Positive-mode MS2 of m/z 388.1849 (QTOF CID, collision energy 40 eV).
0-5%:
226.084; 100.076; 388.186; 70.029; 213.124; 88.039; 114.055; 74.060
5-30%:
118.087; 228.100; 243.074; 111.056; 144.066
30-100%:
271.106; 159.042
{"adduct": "[M+H]+", "fragments": "271.106 C13H14F3N2O+, 159.042 C8H6F3+, 118.087 C5H12NO2+", "formula": "C18H24F3N3O3", "rdbe": "7", "smiles": "O=C(NC1CCN(Cc2ccc(C(F)(F)F)cc2)C1)N1CCOC(CO)C1"}
